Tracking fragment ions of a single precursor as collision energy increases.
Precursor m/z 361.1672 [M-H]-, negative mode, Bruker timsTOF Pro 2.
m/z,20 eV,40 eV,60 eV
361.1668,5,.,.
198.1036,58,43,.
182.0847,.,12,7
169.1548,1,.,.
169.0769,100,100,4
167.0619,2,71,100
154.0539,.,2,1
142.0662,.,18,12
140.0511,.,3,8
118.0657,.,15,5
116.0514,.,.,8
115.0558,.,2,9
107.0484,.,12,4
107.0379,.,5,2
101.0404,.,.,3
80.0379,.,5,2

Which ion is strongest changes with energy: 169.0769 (C11H9N2-) at the low end, 167.0619 (C11H7N2-) at the high end.
MS2 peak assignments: 198.1036 C12H12N3-; 182.0847 C12H10N2-; 169.0769 C11H9N2-; 167.0619 C11H7N2-; 142.0662 C10H8N-; 118.0657 C8H8N-; 107.0484 C7H7O-
Chemical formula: C21H22N4O2
Top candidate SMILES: CCOc1ccc(NC(=O)N2CCc3[nH]cnc3C2c2ccccc2)cc1
